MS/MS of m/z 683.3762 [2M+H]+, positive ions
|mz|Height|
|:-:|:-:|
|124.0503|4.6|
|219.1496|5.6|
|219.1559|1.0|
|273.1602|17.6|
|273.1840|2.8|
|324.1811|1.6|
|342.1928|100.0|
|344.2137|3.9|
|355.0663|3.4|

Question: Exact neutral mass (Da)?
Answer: 341.1852
Question: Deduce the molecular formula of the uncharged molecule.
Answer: C18H23N5O2
Question: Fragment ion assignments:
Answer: 342.1928 C18H24N5O2+, 273.1602 C16H21N2O2+, 219.1496 C13H19N2O+, 124.0503 C5H6N3O+
Question: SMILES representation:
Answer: Cc1cc(C)c(N2CCC(NC(=O)CCn3cncn3)C2=O)c(C)c1
Question: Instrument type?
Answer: Bruker timsTOF Pro 2
Question: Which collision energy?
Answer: 40 eV
Question: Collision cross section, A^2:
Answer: 242.9
